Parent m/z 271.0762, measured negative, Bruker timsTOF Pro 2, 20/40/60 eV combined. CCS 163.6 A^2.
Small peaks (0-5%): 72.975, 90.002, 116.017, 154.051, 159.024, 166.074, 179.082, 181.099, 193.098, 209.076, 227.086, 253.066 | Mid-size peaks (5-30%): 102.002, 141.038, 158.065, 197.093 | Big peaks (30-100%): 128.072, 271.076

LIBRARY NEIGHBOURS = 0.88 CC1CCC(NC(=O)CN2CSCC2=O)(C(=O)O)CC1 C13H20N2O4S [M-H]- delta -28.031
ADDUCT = [M-H]-
CANDIDATE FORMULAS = C11H16N2O4S (+1.5 ppm), C9H18FO6P (+3.6 ppm), C8H15ClF2N4O2 (-6.2 ppm), C12H17FN2S2 (+6.5 ppm), C13H14F2O4 (-9.3 ppm); 39 CHNOPSFCl formulas within 10 ppm
FORMULA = C11H16N2O4S
SMILES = O=C(CN1CSCC1=O)NC1(C(=O)O)CCCC1
